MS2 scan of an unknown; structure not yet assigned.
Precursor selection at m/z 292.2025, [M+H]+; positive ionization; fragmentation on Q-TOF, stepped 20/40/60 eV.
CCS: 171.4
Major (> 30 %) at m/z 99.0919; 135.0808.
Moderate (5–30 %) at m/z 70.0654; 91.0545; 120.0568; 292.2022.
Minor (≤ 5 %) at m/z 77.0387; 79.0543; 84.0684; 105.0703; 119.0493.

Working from [M+H]+: M = 292.2025 - 1.0073 = 291.1952 Da.
A 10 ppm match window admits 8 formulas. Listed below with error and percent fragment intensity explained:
C16H25N3O2 +1.9 ppm, 100%
C13H26FN3O3 -2.0 ppm, 46%
C11H26ClN7 +4.8 ppm, 91%
In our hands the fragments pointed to C16H25N3O2: +1.9 ppm, RDBE 6.
The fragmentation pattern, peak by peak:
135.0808 C9H11O+, loss of C7H15N3O
120.0568 C6H6N3+, loss of C10H20O2
99.0919 C5H11N2+, loss of C11H15NO2
91.0545 C7H7+, loss of C9H19N3O2; benzyl/tropylium
84.0684 C4H8N2+, loss of C12H18NO2
70.0654 C4H8N+, loss of C12H18N2O2
The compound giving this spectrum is N-[(4-methoxy-3-methylphenyl)methyl]-N,1-dimethylpiperazine-2-carboxamide, C16H25N3O2, SMILES COc1ccc(CN(C)C(=O)C2CNCCN2C)cc1C.
